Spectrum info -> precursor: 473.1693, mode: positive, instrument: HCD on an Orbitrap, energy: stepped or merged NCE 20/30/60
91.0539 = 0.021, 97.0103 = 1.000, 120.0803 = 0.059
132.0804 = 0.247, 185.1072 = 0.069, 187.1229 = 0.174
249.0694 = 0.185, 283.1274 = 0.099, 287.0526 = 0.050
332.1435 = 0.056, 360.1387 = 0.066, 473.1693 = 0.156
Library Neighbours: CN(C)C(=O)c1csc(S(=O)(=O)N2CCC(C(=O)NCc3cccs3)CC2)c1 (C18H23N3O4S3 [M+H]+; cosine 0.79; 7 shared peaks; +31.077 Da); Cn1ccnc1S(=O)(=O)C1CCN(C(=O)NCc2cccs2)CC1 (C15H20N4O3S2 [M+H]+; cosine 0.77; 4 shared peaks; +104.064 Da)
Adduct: [M+H]+
Neutral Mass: 472.1603
Candidate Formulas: C19H27F2N6O2PS (-0.3 ppm), C26H19F3N6 (-0.6 ppm), C16H26ClN10O3P (+1.0 ppm), C26H27F2O4P (+1.1 ppm), C23H28N4O3S2 (+3.7 ppm); 157 CHNOPSFCl formulas within 5 ppm
Formula: C23H28N4O3S2
Precursor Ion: C23H29N4O3S2+
Fragments: 360.1387 C18H22N3O3S+, 332.1435 C17H22N3O2S+, 249.0694 C12H13N2O2S+, 187.1229 C12H15N2+, 185.1072 C12H13N2+, 97.0103 C5H5S+
Smiles: c1cc(C)ccc1-n1nc(C)c(S(=O)(=O)N2CCC(C(=O)NCc3cccs3)CC2)c1C
